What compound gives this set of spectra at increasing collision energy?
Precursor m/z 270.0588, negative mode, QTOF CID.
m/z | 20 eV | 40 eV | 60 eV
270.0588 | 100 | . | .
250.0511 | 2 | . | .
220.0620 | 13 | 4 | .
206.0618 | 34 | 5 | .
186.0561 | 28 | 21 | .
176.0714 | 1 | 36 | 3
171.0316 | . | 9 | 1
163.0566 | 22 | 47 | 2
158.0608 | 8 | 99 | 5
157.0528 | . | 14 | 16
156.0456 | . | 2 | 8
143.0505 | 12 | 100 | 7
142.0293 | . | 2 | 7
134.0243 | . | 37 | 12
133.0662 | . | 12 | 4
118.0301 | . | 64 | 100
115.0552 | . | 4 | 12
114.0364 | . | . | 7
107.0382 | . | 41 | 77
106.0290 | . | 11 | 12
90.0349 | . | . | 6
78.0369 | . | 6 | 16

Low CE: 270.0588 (C12H10F2NO4-) most intense. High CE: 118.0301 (C7H4NO-) most intense.
Which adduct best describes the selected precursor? [M-H]-. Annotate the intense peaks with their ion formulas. 220.0620 C11H10NO4-; 206.0618 C11H9FNO2-; 186.0561 C11H8NO2-; 176.0714 C10H10NO2-; 158.0608 C10H8NO-; 134.0243 C7H4NO2-; 118.0301 C7H4NO-; 107.0382 C6H5NO-. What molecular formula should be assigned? C12H11F2NO4. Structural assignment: CC1(C(=O)Nc2ccc(O)c(C(=O)O)c2)CC1(F)F.
